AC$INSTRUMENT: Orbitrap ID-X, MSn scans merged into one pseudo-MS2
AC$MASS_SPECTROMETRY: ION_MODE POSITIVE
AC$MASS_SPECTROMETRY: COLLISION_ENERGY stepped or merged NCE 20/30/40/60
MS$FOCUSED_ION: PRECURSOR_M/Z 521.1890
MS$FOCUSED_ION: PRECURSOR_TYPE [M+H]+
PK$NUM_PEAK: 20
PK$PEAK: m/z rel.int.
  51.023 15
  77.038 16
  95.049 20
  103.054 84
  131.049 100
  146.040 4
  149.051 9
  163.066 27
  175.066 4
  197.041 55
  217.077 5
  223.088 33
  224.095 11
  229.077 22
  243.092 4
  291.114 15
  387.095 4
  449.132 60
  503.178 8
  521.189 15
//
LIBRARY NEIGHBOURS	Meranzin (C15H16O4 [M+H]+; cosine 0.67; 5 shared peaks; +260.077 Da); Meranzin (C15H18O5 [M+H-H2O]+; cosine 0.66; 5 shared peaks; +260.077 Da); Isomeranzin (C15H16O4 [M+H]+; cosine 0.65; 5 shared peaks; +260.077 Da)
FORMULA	C26H27F3N2O6
FRAGMENTS	449.132 C22H20F3N2O5+, 223.088 C11H12FN2O2+, 197.041 C10H7F2O2+, 131.049 C9H7O+, 103.054 C8H7+
DIAGNOSTIC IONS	77.038 = phenyl
SMILES	CC(C)(CO)c1cc2cc(NC(=O)C3(c4ccc5c(c4)OC(F)(F)O5)CC3)c(F)cc2n1CC(O)CO
NAME	Tezacaftor
